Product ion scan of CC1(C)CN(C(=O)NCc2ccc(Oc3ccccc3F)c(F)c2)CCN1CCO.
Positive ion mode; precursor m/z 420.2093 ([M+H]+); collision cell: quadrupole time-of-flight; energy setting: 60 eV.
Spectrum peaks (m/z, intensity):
strong (>30%): 219.0618 [C13H9F2O+] 191.0669 [C12H9F2+] 88.0763 [C4H10NO+]
medium (5-30%): 171.0607 [C12H8F+] 98.0970 [C6H12N+] 170.0529 70.0658 [C4H8N+] 159.1496 [C8H19N2O+]
weak (<5%): 199.0558 [C13H8FO+] 151.0546 125.0400 [C7H6FO+] 95.0296 [C6H4F+]
CCS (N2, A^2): 197.4
